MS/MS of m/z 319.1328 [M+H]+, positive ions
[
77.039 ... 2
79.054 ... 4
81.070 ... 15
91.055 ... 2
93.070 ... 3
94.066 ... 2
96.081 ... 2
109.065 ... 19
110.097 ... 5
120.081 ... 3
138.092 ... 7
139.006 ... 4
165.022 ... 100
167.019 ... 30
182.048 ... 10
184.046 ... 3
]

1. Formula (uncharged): C16H19ClN4O
2. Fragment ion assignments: 182.048 C8H9ClN3+, 165.022 C8H6ClN2+, 138.092 C8H12NO+, 120.081 C8H10N+, 110.097 C7H12N+, 109.065 C7H9O+, 81.070 C6H9+, 79.054 C6H7+
3. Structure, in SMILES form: c1cc2nc(CNC(=O)C3CC34CCNCC4)cn2cc1Cl
4. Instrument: Bruker timsTOF Pro 2
5. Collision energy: 40 eV
6. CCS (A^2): 179.3
